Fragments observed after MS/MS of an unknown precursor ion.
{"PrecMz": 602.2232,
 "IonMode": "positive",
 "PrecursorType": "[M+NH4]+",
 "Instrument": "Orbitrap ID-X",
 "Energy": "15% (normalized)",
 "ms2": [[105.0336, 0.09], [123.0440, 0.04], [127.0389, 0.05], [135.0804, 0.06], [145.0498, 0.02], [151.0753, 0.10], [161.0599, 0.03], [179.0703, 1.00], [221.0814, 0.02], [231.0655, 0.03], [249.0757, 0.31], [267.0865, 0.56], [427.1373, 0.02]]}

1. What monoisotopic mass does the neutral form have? 584.1894
2. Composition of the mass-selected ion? C30H36NO12+
3. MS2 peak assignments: 267.0865 C13H15O6+, 249.0757 C13H13O5+, 179.0703 C10H11O3+, 151.0753 C9H11O2+, 135.0804 C9H11O+, 127.0389 C6H7O3+, 123.0440 C7H7O2+, 105.0336 C7H5O+
4. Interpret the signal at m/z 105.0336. C7H5O+
5. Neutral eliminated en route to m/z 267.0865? C17H21NO6
6. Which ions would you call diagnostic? 105.0336 = benzoyl
7. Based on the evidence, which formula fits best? C30H32O12
8. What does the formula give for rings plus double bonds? 15
9. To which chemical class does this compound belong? Lipids and lipid-like molecules > Prenol lipids > Terpene glycosides
10. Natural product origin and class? Terpenoids; Monoterpenoids; Pinane monoterpenoids
11. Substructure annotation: ester; alcohol; glycoside; benzene ring
12. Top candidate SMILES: CC12CC3(O)OC(O1)C1(COC(=O)c4ccccc4)C3CC21OC1OC(COC(=O)c2ccccc2)C(O)C(O)C1O
13. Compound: Benzoylpaeoniflorin
14. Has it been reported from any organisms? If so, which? Paeonia lactiflora, Paeonia emodi, Paeonia rockii, Paeonia peregrina and 4 more
